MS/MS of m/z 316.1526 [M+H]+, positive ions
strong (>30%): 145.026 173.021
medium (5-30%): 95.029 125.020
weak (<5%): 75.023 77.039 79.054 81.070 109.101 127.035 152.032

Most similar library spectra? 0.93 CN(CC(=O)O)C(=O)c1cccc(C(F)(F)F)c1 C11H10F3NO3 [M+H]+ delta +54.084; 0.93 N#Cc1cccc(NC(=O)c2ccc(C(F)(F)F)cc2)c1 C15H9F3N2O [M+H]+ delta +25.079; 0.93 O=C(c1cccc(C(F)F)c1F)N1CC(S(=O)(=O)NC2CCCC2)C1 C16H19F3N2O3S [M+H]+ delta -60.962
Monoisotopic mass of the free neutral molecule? 315.1446
Composition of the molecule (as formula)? C16H20F3NO2
Give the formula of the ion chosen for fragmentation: C16H21F3NO2+
SMILES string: O=C(NCC1CCCC(CO)C1)c1cccc(C(F)F)c1F
MS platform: Bruker timsTOF Pro 2
Which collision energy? 60 eV
Collision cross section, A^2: 172.1
